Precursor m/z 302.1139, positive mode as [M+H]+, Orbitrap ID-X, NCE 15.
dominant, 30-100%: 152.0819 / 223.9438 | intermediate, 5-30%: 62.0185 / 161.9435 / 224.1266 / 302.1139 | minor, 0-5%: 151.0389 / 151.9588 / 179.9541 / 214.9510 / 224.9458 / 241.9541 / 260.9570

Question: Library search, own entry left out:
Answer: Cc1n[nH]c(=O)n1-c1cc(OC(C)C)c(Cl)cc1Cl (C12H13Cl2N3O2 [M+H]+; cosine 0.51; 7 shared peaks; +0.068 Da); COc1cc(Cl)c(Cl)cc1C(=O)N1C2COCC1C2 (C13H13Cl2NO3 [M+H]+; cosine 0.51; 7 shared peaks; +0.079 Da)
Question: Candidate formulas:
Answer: C15H15N3O4 (+1.2 ppm), C8H12F5N7 (-2.7 ppm), C18H14F3N (-4.0 ppm), C9H16N7O3P (+4.6 ppm); 19 CHNOPSFCl formulas within 5 ppm
Question: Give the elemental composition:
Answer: C15H15N3O4
Question: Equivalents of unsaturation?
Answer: 10
